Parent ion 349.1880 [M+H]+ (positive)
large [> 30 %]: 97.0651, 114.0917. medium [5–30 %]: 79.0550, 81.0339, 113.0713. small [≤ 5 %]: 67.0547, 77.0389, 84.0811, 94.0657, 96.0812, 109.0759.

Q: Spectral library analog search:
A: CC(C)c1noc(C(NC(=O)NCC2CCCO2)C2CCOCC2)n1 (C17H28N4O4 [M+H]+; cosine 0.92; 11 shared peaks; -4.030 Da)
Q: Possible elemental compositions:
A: C14H25FN4O5 (-0.5 ppm), C10H21F5N8 (-0.6 ppm), C17H24N4O4 (+2.8 ppm), C12H25ClN8O2 (+5.2 ppm), C12H22F2N8O2 (-7.6 ppm); 39 CHNOPSFCl formulas within 10 ppm
Q: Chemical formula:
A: C17H24N4O4
Q: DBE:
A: 8
Q: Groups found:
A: urea; furan
Q: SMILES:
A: CC(C)c1noc(C(NC(=O)NCc2ccoc2)C2CCOCC2)n1
Q: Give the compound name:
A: 3-[(furan-3-yl)methyl]-1-[(oxan-4-yl)[3-(propan-2-yl)-1,2,4-oxadiazol-5-yl]methyl]urea
Q: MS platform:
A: Bruker timsTOF Pro 2
Q: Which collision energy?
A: 40 eV
Q: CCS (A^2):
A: 181.6
